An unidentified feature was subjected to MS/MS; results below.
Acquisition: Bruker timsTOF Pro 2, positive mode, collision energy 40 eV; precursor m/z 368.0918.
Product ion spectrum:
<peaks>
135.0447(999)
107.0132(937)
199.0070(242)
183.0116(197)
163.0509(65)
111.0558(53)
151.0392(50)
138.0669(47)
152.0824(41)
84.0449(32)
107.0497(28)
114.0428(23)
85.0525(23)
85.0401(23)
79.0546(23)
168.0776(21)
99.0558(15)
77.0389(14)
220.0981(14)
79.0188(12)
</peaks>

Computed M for [M+H]+: 368.0918 - 1.0073 = 367.0845
My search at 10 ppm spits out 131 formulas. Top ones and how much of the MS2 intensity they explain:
C13H11F2N7O4 +1.3 ppm, 100%
C16H13N7O2S -1.7 ppm, 100%
C10H12F3N7O5 -1.8 ppm, 100%
C15H17N3O6S +2.0 ppm, 100%
C17H14N5O3P +3.0 ppm, 100%
Coverage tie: C15H17N3O6S and C13H11F2N7O4. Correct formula C15H17N3O6S, mass error +2.0 ppm, RDBE 9.
Assigned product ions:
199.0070 C8H7O4S+, loss of C7H11N3O2
183.0116 C8H7O3S+, loss of C7H11N3O3
135.0447 C8H7O2+, loss of C7H11N3O4S
111.0558 C5H7N2O+, loss of C10H11NO5S
107.0132 C6H3O2+, loss of C9H15N3O4S
Substructure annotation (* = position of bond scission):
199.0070 *S(=O)(=O)c1cccc2c1OCCO2
135.0447 *c1cccc2c1OCCO2
111.0558 *CC(*)c1nnc(C)o1
Output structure Cc1nnc(C2CN(S(=O)(=O)c3cccc4c3OCCO4)CCO2)o1, formula C15H17N3O6S.
